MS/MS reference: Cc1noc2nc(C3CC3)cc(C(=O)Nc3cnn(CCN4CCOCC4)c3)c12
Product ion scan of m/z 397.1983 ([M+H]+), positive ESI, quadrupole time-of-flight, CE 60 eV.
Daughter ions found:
(70.0659 m/z, 17) "C4H8N+"; (84.0816 m/z, 17) "C5H10N+"; (86.0971 m/z, 6) "C5H12N+"; (100.0759 m/z, 2) "C5H10NO+";
(114.0919 m/z, 100) "C6H12NO+"
CCS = 211.3
